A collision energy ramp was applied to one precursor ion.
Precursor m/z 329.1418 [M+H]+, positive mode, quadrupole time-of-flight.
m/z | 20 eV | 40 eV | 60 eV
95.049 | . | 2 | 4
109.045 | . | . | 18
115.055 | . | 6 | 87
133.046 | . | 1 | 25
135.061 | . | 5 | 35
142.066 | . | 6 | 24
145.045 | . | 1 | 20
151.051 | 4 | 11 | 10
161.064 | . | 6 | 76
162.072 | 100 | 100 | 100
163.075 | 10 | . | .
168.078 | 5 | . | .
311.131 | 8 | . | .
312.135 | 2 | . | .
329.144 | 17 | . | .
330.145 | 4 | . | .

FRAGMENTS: 162.072 C10H9FN+; 161.064 C10H8FN+; 151.051 C7H7N2O2+; 145.045 C10H6F+; 142.066 C10H8N+; 133.046 C9H6F+; 115.055 C9H7+; 109.045 C7H6F+
FORMULA: C17H17FN4O2
NAME: N-[2-(5-fluoro-1H-indol-3-yl)ethyl]-5,6-dimethyl-3-oxo-2,3-dihydropyridazine-4-carboxamide
SMILES: Cc1n[nH]c(=O)c(C(=O)NCCc2c[nH]c3ccc(F)cc23)c1C
